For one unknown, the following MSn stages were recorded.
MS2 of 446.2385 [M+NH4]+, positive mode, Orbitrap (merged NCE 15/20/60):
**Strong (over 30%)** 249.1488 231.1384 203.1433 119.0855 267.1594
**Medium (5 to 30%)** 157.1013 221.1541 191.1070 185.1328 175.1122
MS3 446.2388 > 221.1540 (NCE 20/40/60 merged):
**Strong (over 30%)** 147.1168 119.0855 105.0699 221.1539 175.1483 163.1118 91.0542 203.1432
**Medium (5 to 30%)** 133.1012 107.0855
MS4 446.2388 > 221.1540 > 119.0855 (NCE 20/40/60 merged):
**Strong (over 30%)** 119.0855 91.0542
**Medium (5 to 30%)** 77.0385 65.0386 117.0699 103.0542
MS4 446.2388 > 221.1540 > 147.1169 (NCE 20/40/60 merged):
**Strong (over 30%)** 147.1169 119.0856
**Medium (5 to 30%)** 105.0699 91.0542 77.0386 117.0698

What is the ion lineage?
C21H36NO9+ -(C7H15NO7)-> C14H21O2+ -(C5H10O2)-> C9H11+
C21H36NO9+ -(C7H15NO7)-> C14H21O2+ -(C3H6O2)-> C11H15+
{"formula": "C21H32O9", "smiles": "C=CC1(C)CC(O)C2C(C)C(=O)OC2C1C(C)=COC1OC(CO)C(O)C(O)C1O"}
